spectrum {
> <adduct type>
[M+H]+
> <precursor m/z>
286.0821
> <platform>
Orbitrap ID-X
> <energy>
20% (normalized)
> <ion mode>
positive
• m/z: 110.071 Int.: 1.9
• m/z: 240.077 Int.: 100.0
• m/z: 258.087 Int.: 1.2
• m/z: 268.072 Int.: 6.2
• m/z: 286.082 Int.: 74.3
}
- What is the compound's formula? C14H11N3O4
- Which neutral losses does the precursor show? H2O (water) to 268.072; CH2O2 (formic acid (or H2O + CO)) to 240.077
- Structure, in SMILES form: O=C(O)C(Cc1cnc[nH]1)N1C(=O)c2ccccc2C1=O
- Identify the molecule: phathalic-anhydride L-histidine
